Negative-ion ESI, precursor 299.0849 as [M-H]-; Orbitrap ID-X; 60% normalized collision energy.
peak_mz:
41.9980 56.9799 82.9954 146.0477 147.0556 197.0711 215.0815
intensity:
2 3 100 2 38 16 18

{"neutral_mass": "300.0932", "candidate_formulas": "C13H20ClF3S (-1.5 ppm), C15H18ClFO3 (-2.2 ppm), C7H15F2N6O3P (+3.5 ppm), C16H16N2O2S (-3.6 ppm); 24 CHNOPSFCl formulas within 5 ppm", "formula": "C16H16N2O2S", "diagnostic_ions": "41.9980 = cyanate", "rdbe": "10", "smiles": "Cc1c(NC(=O)c2cccs2)cccc1NC(=O)C1CC1"}
